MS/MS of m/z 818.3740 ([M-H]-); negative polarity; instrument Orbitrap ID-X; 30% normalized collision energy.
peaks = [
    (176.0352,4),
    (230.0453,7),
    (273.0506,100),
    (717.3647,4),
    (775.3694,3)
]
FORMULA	C42H49N11O7
SMILES	c1nc(Nc2ncc3cc(C(=O)N(C)C)n(C4CCCC4)c3n2)ccc1N1CCN(CCCCNC(=O)COc2cccc3c2C(=O)N(C2CCC(=O)NC2=O)C3=O)CC1
NAME	BSJ-04-132
